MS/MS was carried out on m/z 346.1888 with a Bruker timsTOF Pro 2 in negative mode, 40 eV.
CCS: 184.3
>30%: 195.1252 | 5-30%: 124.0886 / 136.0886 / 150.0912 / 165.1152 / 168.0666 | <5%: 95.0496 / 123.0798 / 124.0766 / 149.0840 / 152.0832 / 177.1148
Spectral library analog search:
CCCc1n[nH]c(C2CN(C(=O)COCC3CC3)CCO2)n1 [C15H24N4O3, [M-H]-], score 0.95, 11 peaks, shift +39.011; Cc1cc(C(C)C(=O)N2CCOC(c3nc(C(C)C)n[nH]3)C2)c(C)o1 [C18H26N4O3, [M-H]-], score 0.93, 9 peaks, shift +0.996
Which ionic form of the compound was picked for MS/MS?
[M-H]-
Formula:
C17H25N5O3
Which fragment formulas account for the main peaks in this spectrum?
195.1252 C9H15N4O-, 177.1148 C9H13N4-, 168.0666 C8H10NO3-, 165.1152 C8H13N4-, 150.0912 C9H12NO-, 136.0886 C7H10N3-, 124.0886 C6H10N3-
Sum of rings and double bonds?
8
Give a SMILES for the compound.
CCCc1n[nH]c(C2CN(C(=O)C3CC(=O)N(C4CC4)C3)CCO2)n1
Identify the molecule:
1-cyclopropyl-4-[2-(3-propyl-1H-1,2,4-triazol-5-yl)morpholine-4-carbonyl]pyrrolidin-2-one
